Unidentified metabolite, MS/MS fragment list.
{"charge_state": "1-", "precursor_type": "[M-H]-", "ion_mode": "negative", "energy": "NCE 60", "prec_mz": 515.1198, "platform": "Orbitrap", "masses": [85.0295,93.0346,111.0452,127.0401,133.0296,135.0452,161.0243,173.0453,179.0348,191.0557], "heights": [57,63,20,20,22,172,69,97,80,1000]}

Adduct [M-H]- -> M = 515.1198 + 1.0073 = 516.1271 Da
For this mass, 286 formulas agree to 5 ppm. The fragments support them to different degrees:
C20H21N8O7P 0.0 ppm, 100%
C21H21ClN8O6 -0.4 ppm, 100%
C25H24O12 +0.6 ppm, 100%
Candidate C25H24O12 preferred (+0.6 ppm, RDBE 14); candidates such as C20H21N8O7P achieve the same coverage only with more heteroatom kinds.
Here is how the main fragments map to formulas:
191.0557 C7H11O6-, loss of C18H12O6; quinate
179.0348 C9H7O4-, loss of C16H16O8; caffeate
173.0453 C7H9O5-, loss of C18H14O7
161.0243 C9H5O3-, loss of C16H18O9
135.0452 C8H7O2-, loss of C17H16O10
93.0346 C6H5O-, loss of C19H18O11
85.0295 C4H5O2-, loss of C21H18O10
These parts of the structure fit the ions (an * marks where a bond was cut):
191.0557 *OC1CC(O*)(C(=O)O)CC(O)C1O
NP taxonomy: Shikimates and Phenylpropanoids; Phenylpropanoids (C6-C3)
Reported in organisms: Echinacea angustifolia, Cynara cardunculus, Echinacea purpurea and 7 more
Answer: Cynarin; C25H24O12; O=C(C=Cc1ccc(O)c(O)c1)OC1CC(OC(=O)C=Cc2ccc(O)c(O)c2)(C(=O)O)CC(O)C1O
Isomers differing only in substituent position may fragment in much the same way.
